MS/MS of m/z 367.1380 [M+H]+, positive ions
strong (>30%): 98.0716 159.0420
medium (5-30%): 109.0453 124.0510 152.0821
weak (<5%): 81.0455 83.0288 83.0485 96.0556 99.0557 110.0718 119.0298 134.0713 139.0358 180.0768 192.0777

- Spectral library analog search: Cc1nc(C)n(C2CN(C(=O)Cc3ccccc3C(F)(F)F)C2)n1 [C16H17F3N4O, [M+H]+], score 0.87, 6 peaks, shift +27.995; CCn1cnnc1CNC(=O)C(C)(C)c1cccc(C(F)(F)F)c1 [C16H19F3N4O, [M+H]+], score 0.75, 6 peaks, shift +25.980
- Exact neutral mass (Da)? 366.1304
- Formula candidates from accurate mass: C12H23FN6O2S2 (-0.2 ppm), C18H21F2N2O2P (-0.4 ppm), C17H17F3N4O2 (+1.0 ppm), C12H26ClF2N2O4P (+5.6 ppm); 100 CHNOPSFCl formulas within 10 ppm
- Elemental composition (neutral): C17H17F3N4O2
- What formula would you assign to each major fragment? 159.0420 C8H6F3+; 152.0821 C7H10N3O+; 139.0358 C8H5F2+; 124.0510 C5H6N3O+; 110.0718 C5H8N3+; 109.0453 C7H6F+; 99.0557 C4H7N2O+; 98.0716 C4H8N3+
- Structure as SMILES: N1(Cc2cccc(C(F)(F)F)c2)CC(C(=O)Nc2ccnn2C)CC1=O
- Which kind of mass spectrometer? Bruker timsTOF Pro 2
- Energy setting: 60 eV
- Collision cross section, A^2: 174.4
